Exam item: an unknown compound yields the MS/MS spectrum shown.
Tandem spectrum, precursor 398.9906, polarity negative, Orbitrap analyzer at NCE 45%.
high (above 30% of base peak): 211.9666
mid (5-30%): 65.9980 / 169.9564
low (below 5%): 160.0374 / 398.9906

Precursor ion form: [M-H]-
Based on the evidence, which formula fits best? C17H9Cl2F3N2O2
Compound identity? TPC2-A1-N
Q: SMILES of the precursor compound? N#CC(C(=O)Nc1ccc(C(F)(F)F)cc1)=C(O)c1cc(Cl)cc(Cl)c1
